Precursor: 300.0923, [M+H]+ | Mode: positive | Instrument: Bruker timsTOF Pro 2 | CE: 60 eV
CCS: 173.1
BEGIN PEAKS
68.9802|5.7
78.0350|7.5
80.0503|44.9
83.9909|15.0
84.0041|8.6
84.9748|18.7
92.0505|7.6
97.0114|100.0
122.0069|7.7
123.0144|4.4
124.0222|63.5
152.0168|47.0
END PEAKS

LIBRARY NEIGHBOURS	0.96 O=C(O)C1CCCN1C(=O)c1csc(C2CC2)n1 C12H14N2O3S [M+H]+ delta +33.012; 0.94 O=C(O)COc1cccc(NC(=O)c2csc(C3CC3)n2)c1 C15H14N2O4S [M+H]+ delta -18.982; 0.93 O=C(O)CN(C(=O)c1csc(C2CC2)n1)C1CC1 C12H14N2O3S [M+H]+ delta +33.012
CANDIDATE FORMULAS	C12H20Cl2FNO2 (-1.6 ppm), C14H13N5OS (+3.2 ppm), C13H15ClFN3O2 (+4.5 ppm), C16H11F2N3O (-6.7 ppm), C18H15ClFN (-9.0 ppm); 39 CHNOPSFCl formulas within 10 ppm
FORMULA	C14H13N5OS
PRECURSOR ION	C14H14N5OS+
FRAGMENTS	152.0168 C7H6NOS+, 124.0222 C6H6NS+, 123.0144 C6H5NS+, 122.0069 C6H4NS+, 92.0505 C6H6N+, 83.9909 C3H2NS+, 68.9802 C3HS+
GROUPS	amide, nitrile, pyrazole, thiazole
SMILES	N#Cc1c(C2CC2)n[nH]c1NC(=O)c1csc(C2CC2)n1
